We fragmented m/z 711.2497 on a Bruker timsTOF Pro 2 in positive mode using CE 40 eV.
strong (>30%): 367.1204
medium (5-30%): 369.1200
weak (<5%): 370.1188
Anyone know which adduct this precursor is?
[2M+Na]+
Formula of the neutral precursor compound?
C17H20N4O2S
